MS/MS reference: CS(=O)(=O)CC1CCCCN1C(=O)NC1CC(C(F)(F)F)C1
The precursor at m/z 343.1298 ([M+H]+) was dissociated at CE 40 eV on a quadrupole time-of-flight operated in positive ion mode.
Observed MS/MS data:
major (30-100%): m/z 84.0818 [C5H10N+], 178.0904 [C7H16NO2S+]
moderate (5-30%): m/z 95.0169 [C2H7O2S+], 98.0972 [C6H12N+]
minor (0-5%): m/z 81.0710 [C6H9+], 124.0764
Ion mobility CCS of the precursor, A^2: 174.7
